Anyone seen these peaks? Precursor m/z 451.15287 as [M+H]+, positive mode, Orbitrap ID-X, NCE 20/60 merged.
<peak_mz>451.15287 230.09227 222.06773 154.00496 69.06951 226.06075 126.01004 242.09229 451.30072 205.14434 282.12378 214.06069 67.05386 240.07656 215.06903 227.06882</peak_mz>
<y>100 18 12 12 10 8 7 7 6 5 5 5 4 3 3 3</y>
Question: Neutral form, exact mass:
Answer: 450.1459
Question: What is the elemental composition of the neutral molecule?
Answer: C24H23ClN4O3
Question: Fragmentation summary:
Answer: 230.09227 C12H12N3O2+, 222.06773 C12H13ClNO+, 154.00496 C7H5ClNO+
Question: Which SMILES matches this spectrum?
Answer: COc1cc2ncc(C#N)c(N3CCC(C(=O)Nc4cccc(Cl)c4)CC3)c2cc1OC
Question: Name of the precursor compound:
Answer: N-(3-CHLOROPHENYL)-1-(3-CYANO-6,7-DIMETHOXYQUINOLIN-4-YL)PIPERIDINE-4-CARBOXAMIDE
